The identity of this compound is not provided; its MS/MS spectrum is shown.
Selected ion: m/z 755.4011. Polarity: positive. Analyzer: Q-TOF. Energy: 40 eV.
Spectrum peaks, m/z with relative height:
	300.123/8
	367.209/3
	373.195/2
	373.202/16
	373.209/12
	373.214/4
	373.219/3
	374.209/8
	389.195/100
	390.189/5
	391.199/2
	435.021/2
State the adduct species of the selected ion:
[2M+Na]+
What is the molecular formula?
C21H26N4O2
Any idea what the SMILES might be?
CC(=O)Nc1c[nH]nc1C1CCCN(C(=O)C2(C)CCc3ccccc32)C1
